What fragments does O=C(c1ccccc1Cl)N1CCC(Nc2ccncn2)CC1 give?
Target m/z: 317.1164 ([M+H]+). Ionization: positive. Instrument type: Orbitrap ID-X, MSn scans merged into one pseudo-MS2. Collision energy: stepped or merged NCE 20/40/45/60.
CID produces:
[317.1165,999] C16H18ClN4O+
[222.0681,90] C12H13ClNO+
[139.0055,239]
[138.9943,960] C7H4ClO+
[129.0101,116]
[110.9995,32] C6H4Cl+
[108.0554,39] C5H6N3+
[96.0554,267] C4H6N3+
[93.0334,20] C6H5O+
[84.9839,28]
[75.0228,324] C6H3+
[74.0150,52] C6H2+
[69.0445,47]
[42.0338,26] C2H4N+
